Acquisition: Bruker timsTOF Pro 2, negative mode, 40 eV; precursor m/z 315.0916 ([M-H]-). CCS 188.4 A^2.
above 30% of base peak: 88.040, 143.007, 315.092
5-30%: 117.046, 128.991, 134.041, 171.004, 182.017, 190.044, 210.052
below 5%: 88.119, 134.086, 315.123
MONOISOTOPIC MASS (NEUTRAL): 316.0990. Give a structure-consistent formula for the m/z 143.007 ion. C7H5ClF-. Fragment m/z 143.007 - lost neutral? C7H12N2O3. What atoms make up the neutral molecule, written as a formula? C14H18ClFN2O3. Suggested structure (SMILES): c1(Cl)cc(F)ccc1CN1CC(O)C(N(C)CC(=O)O)C1.
